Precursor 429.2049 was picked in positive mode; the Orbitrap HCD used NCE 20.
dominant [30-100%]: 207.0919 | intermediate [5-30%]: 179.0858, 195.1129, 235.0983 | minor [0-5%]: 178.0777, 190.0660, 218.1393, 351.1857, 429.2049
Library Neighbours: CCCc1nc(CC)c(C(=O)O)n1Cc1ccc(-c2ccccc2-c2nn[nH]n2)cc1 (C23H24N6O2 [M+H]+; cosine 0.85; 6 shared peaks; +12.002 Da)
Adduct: [M+H-H2O]+
Candidate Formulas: C19H35ClF3N2O2P (+1.1 ppm), C24H31F5S (+3.4 ppm), C24H26N6O3 (+3.5 ppm), C19H32F2N6S2 (-3.6 ppm), C20H31FN2O8 (+3.9 ppm); 85 CHNOPSFCl formulas within 5 ppm
Formula: C24H26N6O3
Smiles: CCCc1nc(C(C)(C)O)c(C(=O)O)n1Cc1ccc(-c2ccccc2-c2nn[nH]n2)cc1
Name: Olmesartan
